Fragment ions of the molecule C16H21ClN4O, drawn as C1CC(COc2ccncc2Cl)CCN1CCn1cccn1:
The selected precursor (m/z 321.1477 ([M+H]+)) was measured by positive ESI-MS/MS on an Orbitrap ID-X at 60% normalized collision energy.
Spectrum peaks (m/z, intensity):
strong (>30%): 95.0603 124.1120
medium (5-30%): 96.0807 110.0963 192.1496 253.1103
weak (<5%): 56.0494 68.0494 70.0650 82.0650 97.0885
